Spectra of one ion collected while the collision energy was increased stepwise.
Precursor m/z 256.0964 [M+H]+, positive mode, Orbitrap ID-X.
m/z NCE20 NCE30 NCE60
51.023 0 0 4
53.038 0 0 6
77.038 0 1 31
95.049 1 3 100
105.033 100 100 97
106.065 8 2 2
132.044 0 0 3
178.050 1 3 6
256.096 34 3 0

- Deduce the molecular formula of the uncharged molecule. C15H13NO3
- Predicted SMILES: O=C(c1ccccc1)c1ccc2n1CCC2C(=O)O
- What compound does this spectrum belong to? Ketorolac
